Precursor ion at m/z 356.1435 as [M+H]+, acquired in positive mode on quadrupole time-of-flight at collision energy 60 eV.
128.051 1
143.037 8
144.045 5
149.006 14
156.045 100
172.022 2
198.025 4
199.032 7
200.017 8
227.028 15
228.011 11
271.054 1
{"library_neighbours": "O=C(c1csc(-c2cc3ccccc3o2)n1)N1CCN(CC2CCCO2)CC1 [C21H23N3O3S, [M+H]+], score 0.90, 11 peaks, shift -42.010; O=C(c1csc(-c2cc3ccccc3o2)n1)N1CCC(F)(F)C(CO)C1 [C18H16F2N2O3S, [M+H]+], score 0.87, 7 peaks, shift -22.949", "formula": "C19H21N3O2S", "fragments": "228.011 C12H6NO2S+; 227.028 C12H7N2OS+; 200.017 C11H6NOS+; 199.032 C11H7N2S+; 198.025 C11H6N2S+", "rdbe": "11", "smiles": "CC(C)N1CCN(C(=O)c2csc(-c3cc4ccccc4o3)n2)CC1"}
